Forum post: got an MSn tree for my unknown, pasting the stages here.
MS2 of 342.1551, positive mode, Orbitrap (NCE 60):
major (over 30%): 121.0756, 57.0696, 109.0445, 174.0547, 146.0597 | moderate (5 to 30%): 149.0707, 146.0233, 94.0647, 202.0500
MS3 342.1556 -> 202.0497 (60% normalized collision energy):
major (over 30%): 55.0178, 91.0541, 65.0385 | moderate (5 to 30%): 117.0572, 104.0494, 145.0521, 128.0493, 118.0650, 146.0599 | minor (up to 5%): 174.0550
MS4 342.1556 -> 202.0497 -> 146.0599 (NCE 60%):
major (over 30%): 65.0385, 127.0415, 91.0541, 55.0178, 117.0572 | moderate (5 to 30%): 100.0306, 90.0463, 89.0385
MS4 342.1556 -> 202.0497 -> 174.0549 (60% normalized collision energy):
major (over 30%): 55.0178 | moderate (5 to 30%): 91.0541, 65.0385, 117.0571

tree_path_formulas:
C17H20N5O3+ -(C6H12N4)-> C11H8NO3+ -(C2O2)-> C9H8NO+
C17H20N5O3+ -(C6H12N4)-> C11H8NO3+ -(CO)-> C10H8NO2+
Fragmented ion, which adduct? [M+H]+
Predicted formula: C17H19N5O3
Structure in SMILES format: CN1C(=O)CC(C(=O)Nc2cccc(C(N)=O)c2)C1c1ccnn1C
